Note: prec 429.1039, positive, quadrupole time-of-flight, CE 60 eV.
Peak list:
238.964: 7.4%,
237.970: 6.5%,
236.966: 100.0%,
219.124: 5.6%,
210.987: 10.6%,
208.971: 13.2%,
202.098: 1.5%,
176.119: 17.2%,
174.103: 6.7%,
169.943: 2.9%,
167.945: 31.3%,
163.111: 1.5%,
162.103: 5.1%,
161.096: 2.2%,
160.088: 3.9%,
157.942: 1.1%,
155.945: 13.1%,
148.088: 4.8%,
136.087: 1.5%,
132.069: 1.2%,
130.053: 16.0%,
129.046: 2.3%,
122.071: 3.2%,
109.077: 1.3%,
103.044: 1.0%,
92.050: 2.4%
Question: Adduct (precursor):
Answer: [M+H]+
Question: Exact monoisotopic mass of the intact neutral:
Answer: 428.0960
Question: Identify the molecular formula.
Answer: C19H21BrN6O
Question: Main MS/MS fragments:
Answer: 236.966 C9H6BrN2O+, 210.987 C8H8BrN2+, 208.971 C8H6BrN2+, 176.119 C10H14N3+, 130.053 C8H6N2+
Question: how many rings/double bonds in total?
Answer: 12
Question: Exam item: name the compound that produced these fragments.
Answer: 1-{6-bromo-2-methylimidazo[1,2-a]pyridine-3-carbonyl}-3-(5-cyclopropyl-1H-1,2,4-triazol-3-yl)piperidine
Question: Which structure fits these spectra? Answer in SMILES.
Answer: Cc1nc2ccc(Br)cn2c1C(=O)N1CCCC(c2n[nH]c(C3CC3)n2)C1
